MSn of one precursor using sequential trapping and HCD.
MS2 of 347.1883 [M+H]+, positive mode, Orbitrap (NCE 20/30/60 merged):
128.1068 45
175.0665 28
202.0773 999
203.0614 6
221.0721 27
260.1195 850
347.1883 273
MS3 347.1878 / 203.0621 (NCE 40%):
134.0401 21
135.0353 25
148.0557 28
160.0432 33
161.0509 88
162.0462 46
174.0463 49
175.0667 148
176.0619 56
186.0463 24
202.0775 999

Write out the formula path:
C18H24FN4O2+, minus C7H16N2O gives C11H8FN2O+
Q: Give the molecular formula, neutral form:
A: C18H23FN4O2
Q: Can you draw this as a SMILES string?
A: Cc1nc2cc(F)cc(C(=O)NC(C)CN3CCOCC3)c2nc1C
